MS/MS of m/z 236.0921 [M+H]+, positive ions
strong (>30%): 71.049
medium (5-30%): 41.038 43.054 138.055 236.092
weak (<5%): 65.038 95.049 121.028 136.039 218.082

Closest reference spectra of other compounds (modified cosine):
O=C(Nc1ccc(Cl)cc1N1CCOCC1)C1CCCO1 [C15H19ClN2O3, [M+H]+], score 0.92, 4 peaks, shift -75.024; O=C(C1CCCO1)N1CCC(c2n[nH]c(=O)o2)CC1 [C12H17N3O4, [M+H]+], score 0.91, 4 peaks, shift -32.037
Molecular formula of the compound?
C12H13NO4
Report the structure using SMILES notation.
c1cc(NC(=O)C2CCCO2)cc(C(=O)O)c1
Instrument:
Orbitrap ID-X, MSn scans merged into one pseudo-MS2
Energy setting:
stepped or merged NCE 15/20/40/60
